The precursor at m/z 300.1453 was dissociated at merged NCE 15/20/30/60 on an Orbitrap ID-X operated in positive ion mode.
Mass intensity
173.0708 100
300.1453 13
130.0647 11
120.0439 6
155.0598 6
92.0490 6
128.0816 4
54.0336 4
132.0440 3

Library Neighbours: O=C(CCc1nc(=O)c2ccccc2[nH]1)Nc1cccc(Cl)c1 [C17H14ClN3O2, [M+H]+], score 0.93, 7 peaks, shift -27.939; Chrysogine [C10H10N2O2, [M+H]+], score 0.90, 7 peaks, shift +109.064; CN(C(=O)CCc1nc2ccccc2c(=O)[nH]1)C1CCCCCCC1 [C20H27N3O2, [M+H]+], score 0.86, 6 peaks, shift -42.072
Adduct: [M+H]+
Formula: C15H17N5O2
Precursor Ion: C15H18N5O2+
Fragments: 173.0708 C10H9N2O+; 155.0598 C10H7N2+; 128.0816 C5H10N3O+
Rdbe: 10
Smiles: O=c1[nH]c(CCn2cc(CC(C)O)nn2)nc2ccccc12
